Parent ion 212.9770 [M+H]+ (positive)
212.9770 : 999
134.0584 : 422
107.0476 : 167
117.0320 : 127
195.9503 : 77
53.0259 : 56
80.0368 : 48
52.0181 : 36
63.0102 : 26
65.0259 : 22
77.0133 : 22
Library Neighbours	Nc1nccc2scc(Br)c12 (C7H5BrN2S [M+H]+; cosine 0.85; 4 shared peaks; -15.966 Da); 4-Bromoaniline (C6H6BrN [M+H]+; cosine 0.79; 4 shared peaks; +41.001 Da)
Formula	C6H5BrN4
Fragments	195.9503 C6H3BrN3+; 134.0584 C6H6N4+; 117.0320 C6H3N3+
Smiles	Nc1[nH]cnc2ncc(Br)c1-2
Instrument	Orbitrap ID-X, MSn scans merged into one pseudo-MS2
Collision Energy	merged NCE 20/40/60
